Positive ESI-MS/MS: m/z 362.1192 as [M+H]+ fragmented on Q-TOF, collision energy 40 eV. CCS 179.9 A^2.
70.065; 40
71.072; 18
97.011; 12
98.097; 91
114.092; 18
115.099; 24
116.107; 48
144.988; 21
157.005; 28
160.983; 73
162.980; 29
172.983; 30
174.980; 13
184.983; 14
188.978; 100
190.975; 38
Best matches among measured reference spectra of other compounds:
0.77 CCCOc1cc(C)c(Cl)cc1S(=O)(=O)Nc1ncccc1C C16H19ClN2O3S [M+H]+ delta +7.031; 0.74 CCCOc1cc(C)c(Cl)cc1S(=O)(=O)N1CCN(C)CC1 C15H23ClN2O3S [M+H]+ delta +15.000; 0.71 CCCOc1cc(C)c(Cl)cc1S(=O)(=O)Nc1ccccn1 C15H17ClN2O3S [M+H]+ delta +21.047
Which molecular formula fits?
C16H24ClNO4S
Please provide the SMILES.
CCCOc1cc(C)c(Cl)cc1S(=O)(=O)N1CC(C)OC(C)C1
